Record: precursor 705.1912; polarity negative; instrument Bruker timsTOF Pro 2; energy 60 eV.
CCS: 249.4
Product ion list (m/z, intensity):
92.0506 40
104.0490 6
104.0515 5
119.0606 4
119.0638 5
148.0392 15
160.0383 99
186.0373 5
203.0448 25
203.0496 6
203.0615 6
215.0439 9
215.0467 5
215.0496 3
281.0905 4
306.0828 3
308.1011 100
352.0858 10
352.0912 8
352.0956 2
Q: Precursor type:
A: [2M-H]-
Q: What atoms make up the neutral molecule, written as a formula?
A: C16H14F3N3O3
Q: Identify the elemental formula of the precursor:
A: C32H27F6N6O6-
Q: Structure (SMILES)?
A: Cc1nc(C(F)(F)F)ccc1C(=O)NC(Cc1ccncc1)C(=O)O
Q: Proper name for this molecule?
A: 2-{[2-methyl-6-(trifluoromethyl)pyridin-3-yl]formamido}-3-(pyridin-4-yl)propanoic acid
